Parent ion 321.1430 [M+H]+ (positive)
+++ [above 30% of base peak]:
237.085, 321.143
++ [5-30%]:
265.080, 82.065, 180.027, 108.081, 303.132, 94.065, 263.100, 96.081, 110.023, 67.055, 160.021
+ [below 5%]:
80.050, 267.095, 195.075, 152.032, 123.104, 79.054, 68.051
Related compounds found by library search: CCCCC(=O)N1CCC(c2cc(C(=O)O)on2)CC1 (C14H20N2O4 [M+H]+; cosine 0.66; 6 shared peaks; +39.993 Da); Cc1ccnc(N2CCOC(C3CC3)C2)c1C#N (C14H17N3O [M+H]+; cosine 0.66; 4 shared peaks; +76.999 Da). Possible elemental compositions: C9H17FN8O4 (+0.1 ppm), C11H20F4N2O4 (-0.6 ppm), C12H24F3O4P (-2.2 ppm), C14H19F3N2O3 (+3.0 ppm), C18H22FO2P (+4.9 ppm); 48 CHNOPSFCl formulas within 10 ppm. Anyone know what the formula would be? C14H19F3N2O3. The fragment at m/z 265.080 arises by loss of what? C4H8. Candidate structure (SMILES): C1(C)CN(C2CC(=O)N(CC(F)(F)F)C2=O)CC(C2CC2)O1. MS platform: Bruker timsTOF Pro 2. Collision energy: stepped 20/40/60 eV. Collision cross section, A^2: 167.8.
